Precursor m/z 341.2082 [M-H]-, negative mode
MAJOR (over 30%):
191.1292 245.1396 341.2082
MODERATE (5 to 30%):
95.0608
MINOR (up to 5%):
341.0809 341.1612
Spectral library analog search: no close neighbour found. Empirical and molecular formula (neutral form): C18H26N6O. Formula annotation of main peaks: 245.1396 C13H17N4O-, 191.1292 C10H15N4-, 95.0608 C5H7N2-. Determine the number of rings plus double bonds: 9. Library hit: 1-[3-(5-CYCLOPROPYL-4H-1,2,4-TRIAZOL-3-YL)PIPERIDIN-1-YL]-3-(3,5-DIMETHYL-1H-PYRAZOL-1-YL)PROPAN-1-ONE. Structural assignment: Cc1cc(C)n(CCC(=O)N2CCCC(c3n[nH]c(C4CC4)n3)C2)n1. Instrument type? Orbitrap ID-X. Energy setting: NCE 20%.
